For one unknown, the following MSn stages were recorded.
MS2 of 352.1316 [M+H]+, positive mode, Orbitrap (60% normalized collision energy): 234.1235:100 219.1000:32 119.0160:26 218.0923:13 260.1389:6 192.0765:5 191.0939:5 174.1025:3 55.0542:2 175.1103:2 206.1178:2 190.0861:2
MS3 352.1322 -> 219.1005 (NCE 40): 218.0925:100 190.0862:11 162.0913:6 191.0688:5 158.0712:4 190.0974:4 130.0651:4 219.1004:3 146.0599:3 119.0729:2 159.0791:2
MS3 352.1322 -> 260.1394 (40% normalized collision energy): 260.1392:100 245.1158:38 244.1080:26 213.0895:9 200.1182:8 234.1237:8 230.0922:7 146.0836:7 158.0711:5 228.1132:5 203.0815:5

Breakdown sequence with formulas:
C16H22N3O4S+ -(C2H4O2S)-> C14H18N3O2+
Question: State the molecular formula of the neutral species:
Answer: C16H21N3O4S
Question: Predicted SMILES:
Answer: COC(=O)c1cc(C(C)C)nc2c1c(C)nn2C1CCS(=O)(=O)C1
